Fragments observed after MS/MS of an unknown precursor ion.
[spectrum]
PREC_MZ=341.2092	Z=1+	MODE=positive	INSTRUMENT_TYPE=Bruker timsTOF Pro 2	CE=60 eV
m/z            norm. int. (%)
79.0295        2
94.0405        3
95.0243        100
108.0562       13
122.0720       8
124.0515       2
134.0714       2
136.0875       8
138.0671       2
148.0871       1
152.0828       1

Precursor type [M+H]+; M(neutral) = 341.2092 - 1.0073 = 340.2019 Da.
Mass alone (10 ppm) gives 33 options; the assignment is C18H24N6O, error +2.2 ppm, RDBE 10.
Subformula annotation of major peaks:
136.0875 C7H10N3+, loss of C11H15N3O
122.0720 C6H8N3+, loss of C12H17N3O
108.0562 C5H6N3+, loss of C13H19N3O
95.0243 C4H3N2O+, loss of C14H22N4
94.0405 C4H4N3+, loss of C14H21N3O
Give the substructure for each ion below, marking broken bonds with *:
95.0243 *C(=O)c1ccnn1*
94.0405 *N(*)c1ncccn1
Answer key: 1-(1-cyclopentyl-1H-pyrazole-5-carbonyl)-4-(pyrimidin-2-yl)-1,4-diazepane (C18H24N6O); SMILES c1cnn(C2CCCC2)c1C(=O)N1CCCN(c2ncccn2)CC1
